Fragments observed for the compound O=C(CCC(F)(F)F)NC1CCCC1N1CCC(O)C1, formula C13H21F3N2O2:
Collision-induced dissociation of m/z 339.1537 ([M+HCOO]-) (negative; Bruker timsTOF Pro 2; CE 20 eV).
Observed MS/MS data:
233.1305:7
253.1366:15
273.1424:100 (C13H19F2N2O2-)
293.1489:54 (C13H20F3N2O2-)
Collision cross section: 173.3
